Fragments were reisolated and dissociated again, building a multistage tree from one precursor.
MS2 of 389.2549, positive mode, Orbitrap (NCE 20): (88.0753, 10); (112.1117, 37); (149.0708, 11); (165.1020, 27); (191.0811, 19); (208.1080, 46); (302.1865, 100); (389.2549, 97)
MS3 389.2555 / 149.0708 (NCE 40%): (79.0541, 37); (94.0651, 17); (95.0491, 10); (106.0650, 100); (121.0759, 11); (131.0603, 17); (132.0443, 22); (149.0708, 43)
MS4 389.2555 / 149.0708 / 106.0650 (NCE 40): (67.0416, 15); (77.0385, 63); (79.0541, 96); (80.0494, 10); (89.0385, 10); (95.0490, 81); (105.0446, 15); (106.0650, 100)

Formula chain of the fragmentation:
C21H33N4O3+, minus C13H24N2O2 gives C8H9N2O+, minus CHNO gives C7H8N+
1. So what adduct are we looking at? [M+H]+
2. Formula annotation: C21H32N4O3
3. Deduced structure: CC(=O)Nc1cccc(CNC(=O)NCC2(N3CCOCC3)CCCCC2)c1
